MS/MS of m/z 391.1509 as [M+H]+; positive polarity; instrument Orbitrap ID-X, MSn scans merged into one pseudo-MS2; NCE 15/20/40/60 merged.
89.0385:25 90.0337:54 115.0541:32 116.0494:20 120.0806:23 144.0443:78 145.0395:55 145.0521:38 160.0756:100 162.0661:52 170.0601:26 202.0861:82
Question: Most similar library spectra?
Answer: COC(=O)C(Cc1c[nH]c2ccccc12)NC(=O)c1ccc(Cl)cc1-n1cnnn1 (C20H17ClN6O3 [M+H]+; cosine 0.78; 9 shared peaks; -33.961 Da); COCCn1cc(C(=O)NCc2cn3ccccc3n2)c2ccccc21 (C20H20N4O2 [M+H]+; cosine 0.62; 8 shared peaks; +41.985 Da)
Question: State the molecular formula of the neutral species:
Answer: C20H18N6O3
Question: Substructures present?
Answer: ester; amide; methoxy; benzene ring; indole
Question: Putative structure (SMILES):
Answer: COC(=O)C(Cc1c[nH]c2ccccc12)NC(=O)c1ccccc1-n1cnnn1
